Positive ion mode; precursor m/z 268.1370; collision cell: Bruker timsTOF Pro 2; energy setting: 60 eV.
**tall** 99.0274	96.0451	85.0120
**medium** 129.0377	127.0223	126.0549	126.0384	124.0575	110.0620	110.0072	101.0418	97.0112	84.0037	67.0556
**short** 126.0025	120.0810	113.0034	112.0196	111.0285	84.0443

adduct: [M+H]+
formula: C14H21NO2S
smiles: C1(=O)CC2(CCSC2)C(=O)N1CC1CCCCC1
